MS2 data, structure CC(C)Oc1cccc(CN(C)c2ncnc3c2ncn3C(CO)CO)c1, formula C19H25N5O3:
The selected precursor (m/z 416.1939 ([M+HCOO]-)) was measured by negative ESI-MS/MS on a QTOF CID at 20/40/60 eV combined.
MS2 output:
147.0539 (rel. int. 21)
194.0923 (rel. int. 21)
238.0727 (rel. int. 162)
296.1514 (rel. int. 999) C16H18N5O-
322.1654 (rel. int. 180)
370.1884 (rel. int. 241) C19H24N5O3-
416.1952 (rel. int. 43)
